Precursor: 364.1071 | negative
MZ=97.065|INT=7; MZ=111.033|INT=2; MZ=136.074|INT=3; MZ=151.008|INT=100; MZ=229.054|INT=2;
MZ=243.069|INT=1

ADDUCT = [M+HCOO]-
NEUTRAL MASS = 319.1088
CANDIDATE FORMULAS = C16H18ClN3O2 (+0.4 ppm), C10H22FNO7S (-3.8 ppm), C9H20F2N3O5P (-6.2 ppm); 54 CHNOPSFCl formulas within 10 ppm
FORMULA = C16H18ClN3O2
FRAGMENTS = 151.008 C7H4ClN2-, 97.065 C6H9O-
SMILES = CNC(=O)C12CCOCC1CN(c1cc(Cl)ccc1C#N)C2
INSTRUMENT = Bruker timsTOF Pro 2
COLLISION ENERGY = 60 eV
CCS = 183.7
